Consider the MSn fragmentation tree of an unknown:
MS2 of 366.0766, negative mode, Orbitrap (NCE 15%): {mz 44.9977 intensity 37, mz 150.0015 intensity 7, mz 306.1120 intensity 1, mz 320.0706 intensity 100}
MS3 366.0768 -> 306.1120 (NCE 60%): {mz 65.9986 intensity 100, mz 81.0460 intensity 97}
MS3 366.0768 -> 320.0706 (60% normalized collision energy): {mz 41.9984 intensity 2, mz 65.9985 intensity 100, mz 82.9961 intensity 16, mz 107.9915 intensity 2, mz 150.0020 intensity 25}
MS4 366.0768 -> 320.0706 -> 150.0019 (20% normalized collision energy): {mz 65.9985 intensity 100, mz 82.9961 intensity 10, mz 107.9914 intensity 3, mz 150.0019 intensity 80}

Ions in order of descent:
C15H16N3O6S- -(COS)-> C14H16N3O5-
C15H16N3O6S- -(CH2O2)-> C14H14N3O4S- -(C7H10N2O3)-> C7H4NOS-
The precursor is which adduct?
[M+HCOO]-
Neutral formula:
C14H15N3O4S
Any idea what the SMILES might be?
c1(C(=O)N2CCC(O)(C(N)=O)CC2)cc(-c2cccs2)on1
